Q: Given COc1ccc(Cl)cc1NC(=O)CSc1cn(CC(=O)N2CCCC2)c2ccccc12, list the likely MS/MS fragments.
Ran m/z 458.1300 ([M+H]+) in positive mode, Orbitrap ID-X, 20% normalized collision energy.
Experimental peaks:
72.081, 6 = C4H10N+ / 162.037, 9 = C9H8NS+ / 202.032, 4 = C11H8NOS+ / 226.110, 2 / 259.090, 100 = C14H15N2OS+ / 301.101, 65 = C16H17N2O2S+ / 366.136, 7 / 458.129, 11 = C23H25ClN3O3S+
